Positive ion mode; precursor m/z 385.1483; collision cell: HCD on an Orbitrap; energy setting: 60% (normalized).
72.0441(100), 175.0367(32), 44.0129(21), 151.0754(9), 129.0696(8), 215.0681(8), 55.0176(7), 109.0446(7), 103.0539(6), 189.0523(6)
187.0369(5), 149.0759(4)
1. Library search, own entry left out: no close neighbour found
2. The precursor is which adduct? [M+H]+
3. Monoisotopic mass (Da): 384.1409
4. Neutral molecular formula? C17H19F3N4O3
5. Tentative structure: O=C(CCn1ccnn1)NC1(c2cccc(OC(F)(F)F)c2)CCOCC1
